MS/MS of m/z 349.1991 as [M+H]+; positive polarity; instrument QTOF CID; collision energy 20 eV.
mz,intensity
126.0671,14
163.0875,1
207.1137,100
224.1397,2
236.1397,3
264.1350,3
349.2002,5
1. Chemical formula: C16H24N6O3
2. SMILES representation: C1(C)OC(C)Cc2c(C(=O)NCc3nc(N(C)C)no3)nn(CC)c21
